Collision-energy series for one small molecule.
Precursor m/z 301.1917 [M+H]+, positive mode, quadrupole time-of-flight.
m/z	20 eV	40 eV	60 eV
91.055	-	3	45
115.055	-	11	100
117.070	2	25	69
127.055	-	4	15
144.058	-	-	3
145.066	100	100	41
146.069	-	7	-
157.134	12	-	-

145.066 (C10H9O+) is most intense at low collision energy but is overtaken by 115.055 (C9H7+) at high collision energy.
FRAGMENTS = 157.134 C8H17N2O+, 145.066 C10H9O+, 127.055 C10H7+, 117.070 C9H9+, 115.055 C9H7+, 91.055 C7H7+
FORMULA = C18H24N2O2
SMILES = CC(=O)NC1CCC(NC(C)c2cc3ccccc3o2)CC1
